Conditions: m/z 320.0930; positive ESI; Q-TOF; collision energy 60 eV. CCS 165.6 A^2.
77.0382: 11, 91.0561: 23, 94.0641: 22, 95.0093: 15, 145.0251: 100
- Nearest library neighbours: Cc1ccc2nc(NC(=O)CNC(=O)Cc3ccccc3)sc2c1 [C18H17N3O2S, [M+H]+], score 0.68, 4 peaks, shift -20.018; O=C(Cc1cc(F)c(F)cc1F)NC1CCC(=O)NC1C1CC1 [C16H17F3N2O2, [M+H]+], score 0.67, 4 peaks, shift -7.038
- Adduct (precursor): [M+H-NH3]+
- Monoisotopic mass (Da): 336.1119
- Formulas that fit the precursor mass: C14H19F3N2O2S (+1.0 ppm), C17H21FN2S2 (-2.2 ppm), C13H24ClF3O2S (-4.4 ppm); 80 CHNOPSFCl formulas within 10 ppm
- Which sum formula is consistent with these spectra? C14H19F3N2O2S
- Functional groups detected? primary amine, sulfonamide, benzene ring, piperidine, trifluoromethyl
- Elucidated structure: CC(N)C1CCCN(S(=O)(=O)c2ccc(C(F)(F)F)cc2)C1
- Name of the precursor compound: 1-{1-[4-(trifluoromethyl)benzenesulfonyl]piperidin-3-yl}ethan-1-amine
